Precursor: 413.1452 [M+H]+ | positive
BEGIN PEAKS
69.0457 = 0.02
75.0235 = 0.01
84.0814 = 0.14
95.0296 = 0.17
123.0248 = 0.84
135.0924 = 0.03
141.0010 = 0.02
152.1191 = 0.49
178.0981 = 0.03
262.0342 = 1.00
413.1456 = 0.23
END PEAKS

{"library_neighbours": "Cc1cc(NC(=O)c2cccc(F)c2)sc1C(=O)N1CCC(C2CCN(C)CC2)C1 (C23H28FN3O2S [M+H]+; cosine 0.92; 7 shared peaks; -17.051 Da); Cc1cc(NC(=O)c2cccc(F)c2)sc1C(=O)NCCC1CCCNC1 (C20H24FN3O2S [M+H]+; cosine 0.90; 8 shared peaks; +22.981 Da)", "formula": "C21H21FN4O2S", "smiles": "Cc1cc(NC(=O)c2cccc(F)c2)sc1C(=O)N1CCCCC1c1ncc[nH]1", "name": "3-fluoro-N-{5-[2-(1H-imidazol-2-yl)piperidine-1-carbonyl]-4-methylthiophen-2-yl}benzamide", "instrument": "Bruker timsTOF Pro 2", "collision_energy": "20/40/60 eV combined", "ccs": "203.7"}
